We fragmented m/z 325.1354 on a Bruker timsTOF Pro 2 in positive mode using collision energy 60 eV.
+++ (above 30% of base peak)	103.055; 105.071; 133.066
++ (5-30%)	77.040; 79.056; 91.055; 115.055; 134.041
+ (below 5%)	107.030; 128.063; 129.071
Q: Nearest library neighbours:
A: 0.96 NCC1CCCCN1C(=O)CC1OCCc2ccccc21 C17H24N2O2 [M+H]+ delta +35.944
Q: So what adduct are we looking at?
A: [M+H]+
Q: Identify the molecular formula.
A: C19H17FN2O2
Q: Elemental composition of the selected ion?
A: C19H18FN2O2+
Q: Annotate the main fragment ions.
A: 134.041 C8H5FN+; 107.030 C7H4F+
Q: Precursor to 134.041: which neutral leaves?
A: C11H13NO2
Q: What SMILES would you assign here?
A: N#Cc1ccc(F)c(CNC(=O)CC2OCCc3ccccc32)c1
